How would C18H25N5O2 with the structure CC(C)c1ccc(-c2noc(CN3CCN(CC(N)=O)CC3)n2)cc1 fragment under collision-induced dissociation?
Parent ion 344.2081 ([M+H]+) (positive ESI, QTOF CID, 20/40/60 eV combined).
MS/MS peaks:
intense [30-100%]: 156.114 [C7H14N3O+],98.085 [C5H10N2+]
moderate [5-30%]: 344.209 [C18H26N5O2+],111.093 [C6H11N2+],97.077 [C5H9N2+],83.061 [C4H7N2+]
